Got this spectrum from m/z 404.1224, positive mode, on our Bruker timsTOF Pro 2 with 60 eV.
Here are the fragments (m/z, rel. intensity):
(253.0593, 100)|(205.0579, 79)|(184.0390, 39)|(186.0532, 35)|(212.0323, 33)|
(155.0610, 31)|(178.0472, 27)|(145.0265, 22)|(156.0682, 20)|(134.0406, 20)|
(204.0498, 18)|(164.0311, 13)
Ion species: [M+H]+
Formula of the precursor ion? C20H17F3N3O3+
Base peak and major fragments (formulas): 253.0593 C12H8F3N2O+, 156.0682 C10H8N2+, 145.0265 C7H4F3+
Which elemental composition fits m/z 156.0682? C10H8N2+
Molecular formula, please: C20H16F3N3O3
SMILES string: COc1ccccc1NC(=O)c1nn(-c2ccccc2C(F)(F)F)c(C)cc1=O
